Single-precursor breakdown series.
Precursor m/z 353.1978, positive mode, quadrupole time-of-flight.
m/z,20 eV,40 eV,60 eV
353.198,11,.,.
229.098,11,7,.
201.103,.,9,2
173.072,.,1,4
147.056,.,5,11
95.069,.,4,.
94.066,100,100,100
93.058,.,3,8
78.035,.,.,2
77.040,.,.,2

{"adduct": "[M+H]+", "fragments": "229.098 C13H13N2O2+, 147.056 C8H7N2O+, 94.066 C6H8N+", "formula": "C20H24N4O2", "name": "1-(1,3-benzoxazol-2-yl)-N-methyl-N-[(1-methyl-1H-pyrrol-2-yl)methyl]piperidine-4-carboxamide", "smiles": "CN(Cc1cccn1C)C(=O)C1CCN(c2nc3ccccc3o2)CC1"}
